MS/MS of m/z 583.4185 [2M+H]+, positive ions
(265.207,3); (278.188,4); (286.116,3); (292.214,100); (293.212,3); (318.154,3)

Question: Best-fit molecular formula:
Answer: C15H25N5O
Question: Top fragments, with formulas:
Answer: 292.214 C15H26N5O+
Question: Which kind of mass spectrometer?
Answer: Bruker timsTOF Pro 2
Question: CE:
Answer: 20 eV
Question: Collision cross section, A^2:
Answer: 235.0
